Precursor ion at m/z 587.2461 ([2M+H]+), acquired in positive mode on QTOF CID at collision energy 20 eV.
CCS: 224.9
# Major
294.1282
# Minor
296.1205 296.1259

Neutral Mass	293.1198
Formula	C14H19N3O2S
Precursor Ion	C28H39N6O4S2+
